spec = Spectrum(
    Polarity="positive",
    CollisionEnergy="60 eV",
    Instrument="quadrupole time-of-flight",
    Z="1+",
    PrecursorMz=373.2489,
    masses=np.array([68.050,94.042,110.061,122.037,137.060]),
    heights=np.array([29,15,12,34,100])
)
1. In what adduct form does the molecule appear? [M+H]+
2. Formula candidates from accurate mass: C14H34ClFN6O2 (+0.1 ppm), C22H32N2O3 (+0.9 ppm), C18H36F3O2P (+3.0 ppm), C10H32N10O3S (+9.9 ppm); 31 CHNOPSFCl formulas within 10 ppm
3. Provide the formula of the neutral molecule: C22H32N2O3
4. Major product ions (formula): 137.060 C8H9O2+, 122.037 C7H6O2+, 110.061 C6H8NO+, 94.042 C6H6O+, 68.050 C4H6N+
5. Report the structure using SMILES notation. COc1cc(CNC2CCCC(C)C2C)ccc1OCc1c(C)noc1C
